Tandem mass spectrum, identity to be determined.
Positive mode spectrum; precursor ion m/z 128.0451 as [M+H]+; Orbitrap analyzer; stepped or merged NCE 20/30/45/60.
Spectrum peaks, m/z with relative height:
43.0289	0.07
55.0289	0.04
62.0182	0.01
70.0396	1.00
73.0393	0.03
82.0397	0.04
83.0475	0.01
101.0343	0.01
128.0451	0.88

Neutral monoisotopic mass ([M+H]+): 128.0451 - 1.0073 = 127.0378 Da
If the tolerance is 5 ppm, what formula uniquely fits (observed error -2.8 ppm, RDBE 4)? C4H5N3O2
Assign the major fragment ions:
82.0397 C3H4N3+, loss of formic acid (or H2O + CO) (CH2O2)
70.0396 C2H4N3+, loss of C2H2O2
Fragment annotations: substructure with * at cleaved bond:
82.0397 *Cn1cncn1
70.0396 *n1cncn1
Which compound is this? Azole-TP 1,2,4 triazole acetic acid, C4H5N3O2, SMILES n1cnn(CC(=O)O)c1.
